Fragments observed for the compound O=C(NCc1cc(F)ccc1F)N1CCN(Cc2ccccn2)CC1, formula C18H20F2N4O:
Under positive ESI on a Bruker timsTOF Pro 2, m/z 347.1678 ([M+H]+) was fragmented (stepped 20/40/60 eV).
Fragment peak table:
70.065 3% <C4H8N+>; 84.068 3% <C4H8N2+>; 92.050 9% <C6H6N+>; 99.092 11% <C5H11N2+>; 121.077 2%; 127.036 4% <C7H5F2+>; 135.092 12% <C8H11N2+>; 176.119 2%; 178.135 100%; 204.114 3% <C11H14N3O+>; 347.168 4% <C18H21F2N4O+>
